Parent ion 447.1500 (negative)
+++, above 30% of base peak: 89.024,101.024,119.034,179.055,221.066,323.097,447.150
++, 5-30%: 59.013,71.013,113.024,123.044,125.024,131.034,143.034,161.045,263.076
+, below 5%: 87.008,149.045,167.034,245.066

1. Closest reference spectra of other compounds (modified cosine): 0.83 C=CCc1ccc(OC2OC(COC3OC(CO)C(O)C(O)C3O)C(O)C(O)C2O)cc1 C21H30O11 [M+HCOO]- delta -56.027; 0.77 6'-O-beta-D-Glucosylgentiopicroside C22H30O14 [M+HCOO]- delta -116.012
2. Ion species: [M-H]-
3. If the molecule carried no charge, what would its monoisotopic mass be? 448.1581
4. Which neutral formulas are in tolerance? C19H28O12 (-1.8 ppm), C22H26FN2O5P (+2.1 ppm), C20H30Cl2F4O2 (+3.1 ppm), C31H25ClO (-4.7 ppm); 124 CHNOPSFCl formulas within 5 ppm
5. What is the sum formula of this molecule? C19H28O12
6. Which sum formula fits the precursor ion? C19H27O12-
7. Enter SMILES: Cc1cc(O)cc(OC2OC(COC3OC(CO)C(O)C(O)C3O)C(O)C(O)C2O)c1
8. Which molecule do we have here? Orcinol gentiobioside
9. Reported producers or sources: Curculigo orchioides, Curculigo breviscapa
10. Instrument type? Orbitrap ID-X
11. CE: 20% (normalized)
